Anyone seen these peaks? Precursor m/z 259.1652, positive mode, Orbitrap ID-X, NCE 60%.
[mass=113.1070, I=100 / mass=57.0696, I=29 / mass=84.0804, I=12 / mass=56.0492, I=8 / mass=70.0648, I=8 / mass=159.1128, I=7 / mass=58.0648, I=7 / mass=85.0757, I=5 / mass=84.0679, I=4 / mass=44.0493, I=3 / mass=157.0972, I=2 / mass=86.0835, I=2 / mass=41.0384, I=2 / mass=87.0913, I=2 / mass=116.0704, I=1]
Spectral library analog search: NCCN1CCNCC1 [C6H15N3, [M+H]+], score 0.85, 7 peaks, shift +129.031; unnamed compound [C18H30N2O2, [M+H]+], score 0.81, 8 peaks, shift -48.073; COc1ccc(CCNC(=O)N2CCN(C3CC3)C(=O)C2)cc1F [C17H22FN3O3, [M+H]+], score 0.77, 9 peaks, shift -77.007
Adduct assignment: [M+H]+
Which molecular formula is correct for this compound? C12H22N2O4
MS2 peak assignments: 159.1128 C7H15N2O2+, 113.1070 C6H13N2+, 85.0757 C4H9N2+, 84.0804 C5H10N+, 70.0648 C4H8N+, 58.0648 C3H8N+, 57.0696 C4H9+, 56.0492 C3H6N+
Which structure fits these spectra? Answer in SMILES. CC(C(=O)O)N1CCN(C(=O)OC(C)(C)C)CC1
